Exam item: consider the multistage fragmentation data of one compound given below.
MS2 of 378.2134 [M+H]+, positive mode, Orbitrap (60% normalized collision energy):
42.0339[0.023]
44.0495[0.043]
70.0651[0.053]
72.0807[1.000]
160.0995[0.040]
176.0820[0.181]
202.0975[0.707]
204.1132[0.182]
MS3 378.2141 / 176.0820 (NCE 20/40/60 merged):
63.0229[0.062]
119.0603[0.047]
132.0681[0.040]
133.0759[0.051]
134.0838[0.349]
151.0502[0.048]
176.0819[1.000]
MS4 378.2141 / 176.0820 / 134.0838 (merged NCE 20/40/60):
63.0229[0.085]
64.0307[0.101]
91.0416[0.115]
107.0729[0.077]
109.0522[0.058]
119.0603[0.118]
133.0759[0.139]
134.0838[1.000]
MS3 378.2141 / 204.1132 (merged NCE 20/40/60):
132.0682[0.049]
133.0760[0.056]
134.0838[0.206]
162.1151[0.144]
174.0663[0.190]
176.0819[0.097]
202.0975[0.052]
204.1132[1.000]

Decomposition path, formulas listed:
C18H28N5O4+, minus C9H18N2O3 gives C9H10N3O+, minus CNO gives C8H10N2+
C18H28N5O4+, minus C7H14N2O3 gives C11H14N3O+
Neutral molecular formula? C18H27N5O4
Structure, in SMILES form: COC(=O)C1CN(C(=O)NCc2ccnc(N3CCN(C)CC3)c2)CCO1
